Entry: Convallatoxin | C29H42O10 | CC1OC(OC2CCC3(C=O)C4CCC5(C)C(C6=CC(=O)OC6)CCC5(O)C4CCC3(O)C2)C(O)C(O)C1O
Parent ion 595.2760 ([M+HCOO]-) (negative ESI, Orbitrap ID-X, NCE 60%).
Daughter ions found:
large, above 30% of base peak at m/z 59.0132.
medium, 5-30% at m/z 385.2011,341.2121,331.1537,329.1750,179.0704,135.0807,103.0395,101.0237,89.0237,85.0288,73.0288,71.0132,44.9976.
small, below 5% at m/z 367.1919,359.1850,287.1643,267.1739,241.1584,83.0496.
